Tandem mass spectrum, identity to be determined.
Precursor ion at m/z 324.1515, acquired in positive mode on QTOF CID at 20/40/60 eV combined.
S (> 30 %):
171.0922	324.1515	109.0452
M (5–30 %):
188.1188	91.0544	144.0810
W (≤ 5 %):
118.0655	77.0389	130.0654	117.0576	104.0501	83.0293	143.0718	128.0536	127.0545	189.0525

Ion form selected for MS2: [M+H]+
Molecular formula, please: C19H18FN3O
Candidate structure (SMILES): O=C(Cc1ccccc1F)NCCc1ccn(-c2ccccc2)n1
